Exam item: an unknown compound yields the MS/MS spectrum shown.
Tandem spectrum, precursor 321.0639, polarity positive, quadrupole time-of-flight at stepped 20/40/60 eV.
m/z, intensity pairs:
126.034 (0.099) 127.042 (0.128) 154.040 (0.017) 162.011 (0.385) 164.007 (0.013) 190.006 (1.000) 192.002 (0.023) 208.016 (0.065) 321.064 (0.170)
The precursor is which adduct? [M+H]+
Fragment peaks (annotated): 190.006 C10H5ClNO+; 162.011 C9H5ClN+; 127.042 C9H5N+; 126.034 C9H4N+
What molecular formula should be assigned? C15H13ClN2O4
Substructures: carboxylic acid, amide, benzene ring, pyridine, morpholine, aryl chloride
Suggested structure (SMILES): C1CN(C(=O)c2ccc(Cl)c3cccnc23)CC(C(=O)O)O1
